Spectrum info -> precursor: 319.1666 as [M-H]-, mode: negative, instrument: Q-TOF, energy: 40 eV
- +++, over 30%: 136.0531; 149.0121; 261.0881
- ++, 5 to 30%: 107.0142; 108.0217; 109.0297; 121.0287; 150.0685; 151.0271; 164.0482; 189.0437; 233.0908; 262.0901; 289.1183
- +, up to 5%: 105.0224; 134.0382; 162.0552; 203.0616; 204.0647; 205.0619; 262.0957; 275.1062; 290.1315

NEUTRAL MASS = 320.1736
PRECURSOR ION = C17H23N2O4-
FRAGMENTS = 261.0881 C13H13N2O4-, 136.0531 C8H8O2-, 108.0217 C6H4O2-
FORMULA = C17H24N2O4
RDBE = 7
SMILES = CCOc1ccc(C(=O)NC2CCC(=O)N(C)C2)cc1OCC
